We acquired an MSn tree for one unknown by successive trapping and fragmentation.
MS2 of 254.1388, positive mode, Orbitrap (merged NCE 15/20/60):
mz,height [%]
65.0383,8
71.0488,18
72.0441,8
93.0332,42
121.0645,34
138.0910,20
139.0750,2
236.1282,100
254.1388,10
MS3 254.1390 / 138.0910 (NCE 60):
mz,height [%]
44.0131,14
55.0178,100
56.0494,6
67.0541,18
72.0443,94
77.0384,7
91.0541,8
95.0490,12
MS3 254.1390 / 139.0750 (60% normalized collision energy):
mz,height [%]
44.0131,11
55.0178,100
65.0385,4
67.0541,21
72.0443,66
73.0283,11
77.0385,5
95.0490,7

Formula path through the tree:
C13H20NO4+, minus C5H8O3 gives C8H12NO+
C13H20NO4+, minus C5H9NO2 gives C8H11O2+
What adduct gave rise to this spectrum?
[M+H]+
What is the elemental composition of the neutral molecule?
C13H19NO4
Annotated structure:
C1(C(=O)O)C2CCC(C2)C1NC(=O)C1CCCO1
